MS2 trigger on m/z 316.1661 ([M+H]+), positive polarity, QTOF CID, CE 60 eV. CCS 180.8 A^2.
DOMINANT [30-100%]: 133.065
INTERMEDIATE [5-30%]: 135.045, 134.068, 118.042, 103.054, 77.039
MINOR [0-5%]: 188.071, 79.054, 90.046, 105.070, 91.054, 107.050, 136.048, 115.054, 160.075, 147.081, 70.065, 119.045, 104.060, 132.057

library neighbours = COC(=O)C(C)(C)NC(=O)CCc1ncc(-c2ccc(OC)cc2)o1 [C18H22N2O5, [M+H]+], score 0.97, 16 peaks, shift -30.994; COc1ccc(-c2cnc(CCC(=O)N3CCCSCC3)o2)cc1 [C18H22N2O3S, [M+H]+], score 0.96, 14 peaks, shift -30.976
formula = C17H21N3O3
precursor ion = C17H22N3O3+
smiles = COc1ccc(-c2cnc(CCC(=O)N3CCC(N)C3)o2)cc1
